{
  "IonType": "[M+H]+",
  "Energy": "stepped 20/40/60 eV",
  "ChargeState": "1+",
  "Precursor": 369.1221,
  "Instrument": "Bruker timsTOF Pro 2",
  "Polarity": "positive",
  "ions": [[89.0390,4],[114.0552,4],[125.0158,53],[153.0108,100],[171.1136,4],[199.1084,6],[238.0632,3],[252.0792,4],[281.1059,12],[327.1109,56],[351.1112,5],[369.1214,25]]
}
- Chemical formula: C17H21ClN2O5
- Write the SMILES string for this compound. CC(=O)N(CC(=O)O)CC1CN(C(=O)c2cccc(Cl)c2C)CCO1
